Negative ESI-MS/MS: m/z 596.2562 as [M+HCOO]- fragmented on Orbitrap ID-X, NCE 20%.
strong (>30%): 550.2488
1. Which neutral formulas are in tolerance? C31H39Cl2N5 (-0.5 ppm), C22H41ClF3N3O7 (-0.9 ppm), C29H37F4N3OS (-2.4 ppm), C24H44Cl2N5O3P (+3.8 ppm); 158 CHNOPSFCl formulas within 5 ppm
2. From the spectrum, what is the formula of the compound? C31H39Cl2N5
3. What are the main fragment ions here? 550.2488 C31H38Cl2N5-
4. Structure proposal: CN(CCCCCCNc1ccnc2cc(Cl)ccc12)CCCCCCNc1ccnc2cc(Cl)ccc12
